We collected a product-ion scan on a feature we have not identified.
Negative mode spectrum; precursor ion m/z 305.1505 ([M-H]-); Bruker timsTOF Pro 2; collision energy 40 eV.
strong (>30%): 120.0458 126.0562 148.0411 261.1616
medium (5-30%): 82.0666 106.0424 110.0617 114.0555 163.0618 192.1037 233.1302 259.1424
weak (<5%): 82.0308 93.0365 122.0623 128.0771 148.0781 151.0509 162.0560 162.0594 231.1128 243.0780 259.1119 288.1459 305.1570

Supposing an [M-H]- ion, M works out to 305.1505 + 1.0073 = 306.1578 Da.
25 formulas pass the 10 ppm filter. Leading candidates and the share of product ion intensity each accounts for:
C16H22N2O4 -0.6 ppm, 95%
C10H23N6O3P +2.8 ppm, 78%
C9H19FN8O3 +4.4 ppm, 78%
C12H18N8O2 +8.2 ppm, 97%
C14H19FN6O -8.7 ppm, 90%
Although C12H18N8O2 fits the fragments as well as C16H22N2O4 does, the formula is C16H22N2O4 (-0.6 ppm, RDBE 7).
Fragments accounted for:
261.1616 C15H21N2O2-, loss of carbon dioxide (CO2)
148.0411 C8H6NO2-, loss of C8H15NO2
126.0562 C6H8NO2-, loss of C10H13NO2
120.0458 C7H6NO-, loss of C9H15NO3
110.0617 C6H8NO-, loss of C10H13NO3
Pieces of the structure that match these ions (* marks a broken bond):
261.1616 *C1CCCN1CC(=O)NCc1cccc(OCC)c1
148.0411 *Oc1cccc(CNC(*)=O)c1
126.0562 *CN1CCCC1C(=O)O
120.0458 *NCc1cccc(O*)c1
Output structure CCOc1cccc(CNC(=O)CN2CCCC2C(=O)O)c1, formula C16H22N2O4.
This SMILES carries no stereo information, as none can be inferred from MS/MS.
